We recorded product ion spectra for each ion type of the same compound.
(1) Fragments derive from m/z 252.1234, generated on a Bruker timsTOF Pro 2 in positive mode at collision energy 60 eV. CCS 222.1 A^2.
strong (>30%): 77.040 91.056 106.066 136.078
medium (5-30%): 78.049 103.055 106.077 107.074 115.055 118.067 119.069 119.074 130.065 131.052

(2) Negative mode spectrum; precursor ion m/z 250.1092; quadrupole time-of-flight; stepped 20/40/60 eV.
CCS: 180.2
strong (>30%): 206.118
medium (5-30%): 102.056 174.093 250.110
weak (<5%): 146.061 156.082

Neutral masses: 251.1161 from 252.1234 as [M+H]+; 251.1165 from 250.1092 as [M-H]-.
Proposed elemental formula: C13H17NO4. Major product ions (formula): from the [M+H]+ precursor, 136.078 C8H10NO+; 106.066 C7H8N+; 103.055 C8H7+; 91.056 C7H7+; 77.040 C6H5+. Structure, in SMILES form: COCCC(=O)Nc1cc(C(=O)O)c(C)cc1C. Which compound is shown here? 5-(3-methoxypropanamido)-2,4-dimethylbenzoic acid.
